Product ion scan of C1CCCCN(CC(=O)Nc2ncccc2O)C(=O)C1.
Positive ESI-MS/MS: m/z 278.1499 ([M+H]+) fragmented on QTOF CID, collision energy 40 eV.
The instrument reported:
[95.0856:7], [96.0815:16], [111.0551:12], [112.1126:100], [140.1076:100], [168.1025:38]
CCS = 162.1
